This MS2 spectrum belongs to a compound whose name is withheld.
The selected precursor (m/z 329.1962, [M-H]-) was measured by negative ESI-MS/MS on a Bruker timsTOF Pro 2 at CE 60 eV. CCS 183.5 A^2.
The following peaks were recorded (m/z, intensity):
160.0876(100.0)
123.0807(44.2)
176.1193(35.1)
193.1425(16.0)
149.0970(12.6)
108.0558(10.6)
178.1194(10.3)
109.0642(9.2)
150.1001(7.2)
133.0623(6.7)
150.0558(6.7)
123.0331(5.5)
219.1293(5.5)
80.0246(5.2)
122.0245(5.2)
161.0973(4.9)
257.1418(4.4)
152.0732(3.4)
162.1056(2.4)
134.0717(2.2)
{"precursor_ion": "C18H25N4O2-", "formula": "C18H26N4O2", "groups": "amide; piperidine; furan", "smiles": "CCCc1occc1C(=O)N1CCCCC1c1n[nH]c(C(C)C)n1", "name": "2-[5-(propan-2-yl)-1H-1,2,4-triazol-3-yl]-1-(2-propylfuran-3-carbonyl)piperidine"}
